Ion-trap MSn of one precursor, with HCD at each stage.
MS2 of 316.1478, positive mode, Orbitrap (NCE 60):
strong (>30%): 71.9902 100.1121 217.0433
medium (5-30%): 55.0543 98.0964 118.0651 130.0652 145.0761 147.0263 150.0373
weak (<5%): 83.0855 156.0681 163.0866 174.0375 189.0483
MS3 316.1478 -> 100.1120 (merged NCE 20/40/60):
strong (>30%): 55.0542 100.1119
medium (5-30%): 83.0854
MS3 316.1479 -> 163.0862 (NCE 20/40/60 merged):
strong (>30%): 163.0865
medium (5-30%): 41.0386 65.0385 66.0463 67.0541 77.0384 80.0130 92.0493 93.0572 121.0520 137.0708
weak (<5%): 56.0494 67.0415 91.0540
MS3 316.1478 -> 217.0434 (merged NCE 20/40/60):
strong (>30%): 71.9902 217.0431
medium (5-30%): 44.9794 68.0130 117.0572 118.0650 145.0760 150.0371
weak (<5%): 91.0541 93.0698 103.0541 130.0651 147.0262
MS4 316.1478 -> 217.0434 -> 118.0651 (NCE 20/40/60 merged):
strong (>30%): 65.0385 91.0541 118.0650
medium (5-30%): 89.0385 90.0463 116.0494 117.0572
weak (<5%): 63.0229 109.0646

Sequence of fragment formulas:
C17H22N3OS+ -(C11H8N2OS)-> C6H14N+
C17H22N3OS+ -(C6H13N)-> C11H9N2OS+
1. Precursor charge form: [M+H]+
2. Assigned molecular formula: C17H21N3OS
3. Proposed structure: Cc1ccc(-c2nsc(C(=O)N3CCCC(C)C3)c2N)cc1
